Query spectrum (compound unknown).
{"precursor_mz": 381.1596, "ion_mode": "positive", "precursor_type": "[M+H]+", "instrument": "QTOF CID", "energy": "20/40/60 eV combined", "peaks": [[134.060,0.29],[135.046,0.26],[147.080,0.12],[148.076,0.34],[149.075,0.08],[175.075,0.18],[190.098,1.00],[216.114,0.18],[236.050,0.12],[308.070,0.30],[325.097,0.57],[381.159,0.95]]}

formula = C17H24N4O4S
smiles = COc1ccc(-c2nnc(S(=O)(=O)C(C)C(=O)NC(C)(C)C)n2C)cc1
